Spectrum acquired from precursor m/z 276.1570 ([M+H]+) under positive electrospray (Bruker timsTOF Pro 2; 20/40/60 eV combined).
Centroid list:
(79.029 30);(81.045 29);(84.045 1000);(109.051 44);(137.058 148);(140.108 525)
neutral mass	275.1495
formula	C12H17N7O
groups	lactam
smiles	c1cc(NC2CC(=O)N(C(C)(C)C)C2)nn2nnnc12
